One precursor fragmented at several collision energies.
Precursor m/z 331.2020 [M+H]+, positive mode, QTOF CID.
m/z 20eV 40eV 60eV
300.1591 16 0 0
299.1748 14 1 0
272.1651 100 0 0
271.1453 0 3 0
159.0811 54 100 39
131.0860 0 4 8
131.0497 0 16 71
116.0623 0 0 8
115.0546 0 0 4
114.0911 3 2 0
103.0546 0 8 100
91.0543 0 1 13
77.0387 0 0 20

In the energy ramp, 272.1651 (C17H22NO2+) starts as the base peak and 103.0546 (C8H7+) ends as it.
fragments	300.1591 C18H22NO3+; 299.1748 C18H23N2O2+; 272.1651 C17H22NO2+; 159.0811 C11H11O+; 131.0497 C9H7O+; 103.0546 C8H7+; 91.0543 C7H7+; 77.0387 C6H5+
formula	C19H26N2O3
smiles	CNC(=O)C1(COC)CCCN1C(=O)c1cccc(C2CCC2)c1
